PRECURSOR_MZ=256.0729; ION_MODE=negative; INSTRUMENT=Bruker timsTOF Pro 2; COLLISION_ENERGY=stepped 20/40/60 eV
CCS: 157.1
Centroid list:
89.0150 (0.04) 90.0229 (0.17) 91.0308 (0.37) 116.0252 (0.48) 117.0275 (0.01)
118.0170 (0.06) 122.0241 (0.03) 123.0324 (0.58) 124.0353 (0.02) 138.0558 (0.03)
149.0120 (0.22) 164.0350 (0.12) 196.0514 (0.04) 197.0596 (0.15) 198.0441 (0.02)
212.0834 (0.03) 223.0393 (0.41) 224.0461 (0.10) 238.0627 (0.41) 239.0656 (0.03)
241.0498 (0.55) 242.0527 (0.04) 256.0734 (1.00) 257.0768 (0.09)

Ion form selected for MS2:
[M-H]-
State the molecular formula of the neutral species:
C13H11N3O3
Functional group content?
amide, phenol, methoxy, nitrile, benzene ring
Give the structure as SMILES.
COc1ccc(O)c(NC(=O)c2cc(C#N)c[nH]2)c1
